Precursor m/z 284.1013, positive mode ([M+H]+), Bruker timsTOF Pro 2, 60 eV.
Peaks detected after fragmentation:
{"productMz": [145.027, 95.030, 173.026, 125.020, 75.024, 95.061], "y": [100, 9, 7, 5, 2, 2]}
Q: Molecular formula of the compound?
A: C13H12F3N3O
Q: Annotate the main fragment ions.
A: 145.027 C7H4F3+
Q: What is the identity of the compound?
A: N-(3,5-dimethyl-1H-pyrazol-4-yl)-3-(trifluoromethyl)benzamide
Q: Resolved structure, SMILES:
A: Cc1n[nH]c(C)c1NC(=O)c1cccc(C(F)(F)F)c1
